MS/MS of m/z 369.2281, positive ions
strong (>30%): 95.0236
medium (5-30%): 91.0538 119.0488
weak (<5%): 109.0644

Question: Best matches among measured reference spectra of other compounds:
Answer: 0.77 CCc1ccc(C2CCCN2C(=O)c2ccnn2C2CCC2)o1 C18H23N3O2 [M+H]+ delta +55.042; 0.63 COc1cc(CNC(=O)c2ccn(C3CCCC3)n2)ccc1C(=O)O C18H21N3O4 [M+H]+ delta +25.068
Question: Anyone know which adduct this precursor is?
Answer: [M+H]+
Question: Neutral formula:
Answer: C21H28N4O2
Question: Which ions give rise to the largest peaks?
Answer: 119.0488 C8H7O+; 95.0236 C4H3N2O+; 91.0538 C7H7+
Question: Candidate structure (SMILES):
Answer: Cc1ccccc1C(=O)NC1CCN(C(=O)c2cnn(C(C)(C)C)c2)CC1
Question: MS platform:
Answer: Orbitrap ID-X
Question: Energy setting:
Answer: 60% (normalized)
